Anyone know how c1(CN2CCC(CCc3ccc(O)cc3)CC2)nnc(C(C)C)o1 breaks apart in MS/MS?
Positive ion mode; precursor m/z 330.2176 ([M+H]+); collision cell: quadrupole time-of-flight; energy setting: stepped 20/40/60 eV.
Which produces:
218.154/100
107.049/59
112.112/7
70.065/4
330.217/4
77.038/3
